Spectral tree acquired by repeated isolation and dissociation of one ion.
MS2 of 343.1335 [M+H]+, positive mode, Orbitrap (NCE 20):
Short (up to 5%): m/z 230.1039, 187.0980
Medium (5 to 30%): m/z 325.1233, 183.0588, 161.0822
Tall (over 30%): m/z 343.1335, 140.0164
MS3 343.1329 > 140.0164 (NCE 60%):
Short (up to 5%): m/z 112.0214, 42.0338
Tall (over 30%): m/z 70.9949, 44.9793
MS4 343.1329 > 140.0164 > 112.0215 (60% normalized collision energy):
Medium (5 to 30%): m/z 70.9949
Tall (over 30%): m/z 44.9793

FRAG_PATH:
C16H19N6OS+ -(C10H13N5)-> C6H6NOS+ -(CO)-> C5H6NS+
1. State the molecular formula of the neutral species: C16H18N6OS
2. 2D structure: Cc1nc(C)c(C(=O)NCCNc2cc(-n3cccc3)ncn2)s1
